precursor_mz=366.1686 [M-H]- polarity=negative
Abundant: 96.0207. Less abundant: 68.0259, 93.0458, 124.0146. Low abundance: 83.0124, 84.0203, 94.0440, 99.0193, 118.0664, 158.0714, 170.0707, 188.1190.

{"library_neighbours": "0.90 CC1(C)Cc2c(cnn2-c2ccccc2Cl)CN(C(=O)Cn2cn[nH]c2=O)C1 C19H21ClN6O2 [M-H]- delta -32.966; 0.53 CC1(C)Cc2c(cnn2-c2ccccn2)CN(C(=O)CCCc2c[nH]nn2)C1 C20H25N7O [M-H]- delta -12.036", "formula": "C18H21N7O2", "fragments": "158.0714 C9H8N3-; 124.0146 C4H2N3O2-; 96.0207 C3H2N3O-; 93.0458 C5H5N2-; 68.0259 C2H2N3-", "smiles": "CC1(C)Cc2c(cnn2-c2ccncc2)CN(C(=O)Cn2cn[nH]c2=O)C1", "instrument": "Bruker timsTOF Pro 2", "collision_energy": "60 eV", "ccs": "184.2"}
